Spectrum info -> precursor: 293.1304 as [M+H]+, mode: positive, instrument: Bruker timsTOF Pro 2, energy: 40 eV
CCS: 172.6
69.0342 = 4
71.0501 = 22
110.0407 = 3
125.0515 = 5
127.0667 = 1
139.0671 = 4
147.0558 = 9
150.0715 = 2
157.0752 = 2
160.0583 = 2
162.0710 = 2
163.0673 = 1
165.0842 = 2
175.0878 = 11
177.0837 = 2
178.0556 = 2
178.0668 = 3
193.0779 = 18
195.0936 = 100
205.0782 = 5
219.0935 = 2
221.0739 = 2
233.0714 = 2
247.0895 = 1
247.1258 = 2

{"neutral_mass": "292.1223", "formula": "C15H17FN2O3", "smiles": "O=C(Nc1ccc(N2CCCC2=O)c(F)c1)C1CCCO1"}
